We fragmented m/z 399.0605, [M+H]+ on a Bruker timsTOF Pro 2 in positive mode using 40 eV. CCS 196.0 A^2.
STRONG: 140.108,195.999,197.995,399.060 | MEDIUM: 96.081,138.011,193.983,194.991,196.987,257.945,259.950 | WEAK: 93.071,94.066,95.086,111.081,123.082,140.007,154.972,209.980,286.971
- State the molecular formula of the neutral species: C17H19ClN2O3S2
- Known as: 2-{[2-(4-chlorophenyl)-1,3-thiazol-4-yl]sulfonyl}-8-oxa-2-azaspiro[4.5]decane
- Identify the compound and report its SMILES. O=S(=O)(c1csc(-c2ccc(Cl)cc2)n1)N1CCC2(CCOCC2)C1
